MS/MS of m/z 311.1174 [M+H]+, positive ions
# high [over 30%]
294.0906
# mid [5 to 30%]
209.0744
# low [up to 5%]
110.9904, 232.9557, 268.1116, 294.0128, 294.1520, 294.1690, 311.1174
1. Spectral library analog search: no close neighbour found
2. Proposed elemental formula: C13H18N4O3S
3. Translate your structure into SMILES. NC(=O)NC(=O)CCN1CCN(C(=O)c2ccsc2)CC1
4. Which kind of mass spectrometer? Orbitrap ID-X
5. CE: NCE 15%
